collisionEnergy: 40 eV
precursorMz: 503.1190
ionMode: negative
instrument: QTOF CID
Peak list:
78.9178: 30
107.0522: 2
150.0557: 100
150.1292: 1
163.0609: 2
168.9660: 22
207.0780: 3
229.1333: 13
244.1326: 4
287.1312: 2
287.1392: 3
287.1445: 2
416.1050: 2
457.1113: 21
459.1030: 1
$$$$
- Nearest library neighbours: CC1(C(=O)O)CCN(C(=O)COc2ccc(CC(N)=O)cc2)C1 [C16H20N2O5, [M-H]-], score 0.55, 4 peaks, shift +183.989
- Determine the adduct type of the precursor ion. [M+HCOO]-
- Write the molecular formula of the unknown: C23H27BrN2O3
- Annotated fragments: 457.1113 C23H26BrN2O3-, 229.1333 C14H17N2O-, 168.9660 C7H6Br-, 150.0557 C8H8NO2-, 78.9178 Br-
- Inferred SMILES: NC(=O)Cc1ccc(OCC(=O)NC2(Cc3ccc(Br)cc3)CCCCC2)cc1
